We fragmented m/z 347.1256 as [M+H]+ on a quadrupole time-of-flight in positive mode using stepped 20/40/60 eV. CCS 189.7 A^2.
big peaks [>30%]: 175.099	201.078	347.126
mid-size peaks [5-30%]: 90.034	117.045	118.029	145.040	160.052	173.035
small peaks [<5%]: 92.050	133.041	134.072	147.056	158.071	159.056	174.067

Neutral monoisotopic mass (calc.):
346.1178
m/z 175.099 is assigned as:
C9H11N4+
How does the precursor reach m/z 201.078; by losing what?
C8H6N2O
Proposed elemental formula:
C18H14N6O2
Give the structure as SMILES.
Cn1cnnc1-c1cccc(NC(=O)c2n[nH]c(=O)c3ccccc23)c1
